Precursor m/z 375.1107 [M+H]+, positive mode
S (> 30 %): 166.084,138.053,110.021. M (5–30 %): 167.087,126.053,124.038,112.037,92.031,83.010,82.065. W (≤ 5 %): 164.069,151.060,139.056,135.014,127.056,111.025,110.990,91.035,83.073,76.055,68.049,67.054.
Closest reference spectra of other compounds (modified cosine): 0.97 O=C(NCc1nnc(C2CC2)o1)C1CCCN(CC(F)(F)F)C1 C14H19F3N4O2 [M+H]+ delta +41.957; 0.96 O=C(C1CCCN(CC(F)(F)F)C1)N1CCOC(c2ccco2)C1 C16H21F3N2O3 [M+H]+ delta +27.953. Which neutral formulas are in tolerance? C10H15FN10O3S (+0.2 ppm), C16H22O8S (-0.3 ppm), C15H17F3N4O2S (+2.7 ppm); 141 CHNOPSFCl formulas within 10 ppm. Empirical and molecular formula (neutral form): C15H17F3N4O2S. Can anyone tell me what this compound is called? N-{[5-(thiophen-2-yl)-1,2,4-oxadiazol-3-yl]methyl}-1-(2,2,2-trifluoroethyl)piperidine-3-carboxamide. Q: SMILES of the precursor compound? C1CC(C(=O)NCc2noc(-c3cccs3)n2)CN(CC(F)(F)F)C1. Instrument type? Bruker timsTOF Pro 2. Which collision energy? 60 eV. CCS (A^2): 184.8.
